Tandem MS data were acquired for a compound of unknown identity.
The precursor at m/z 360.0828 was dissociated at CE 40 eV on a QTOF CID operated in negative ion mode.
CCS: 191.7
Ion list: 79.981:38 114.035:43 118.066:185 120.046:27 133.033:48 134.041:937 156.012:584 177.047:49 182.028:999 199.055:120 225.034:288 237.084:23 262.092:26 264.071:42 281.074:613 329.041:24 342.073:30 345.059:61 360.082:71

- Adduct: [M-H]-
- Proposed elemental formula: C17H16FN3O3S
- Any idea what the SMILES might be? CC(NC(=O)c1cc2cc(F)ccc2[nH]1)c1ccc(S(N)(=O)=O)cc1
